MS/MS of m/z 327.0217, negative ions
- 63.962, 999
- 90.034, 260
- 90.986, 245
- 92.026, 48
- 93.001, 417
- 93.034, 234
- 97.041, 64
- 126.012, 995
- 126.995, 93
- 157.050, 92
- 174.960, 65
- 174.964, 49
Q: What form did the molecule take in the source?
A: [M-H]-
Q: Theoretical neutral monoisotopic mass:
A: 328.0285
Q: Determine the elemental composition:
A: C13H13ClN2O4S
Q: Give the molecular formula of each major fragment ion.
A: 174.964 C6H4ClO2S-, 97.041 C4H5N2O-, 93.001 C2H5O2S-, 90.986 C2H3O2S-, 63.962 O2S-
Q: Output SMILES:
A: Cc1cc(NC(=O)C(C)S(=O)(=O)c2ccccc2Cl)on1
Q: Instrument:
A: Bruker timsTOF Pro 2
Q: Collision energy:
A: 60 eV
Q: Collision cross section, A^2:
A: 165.7
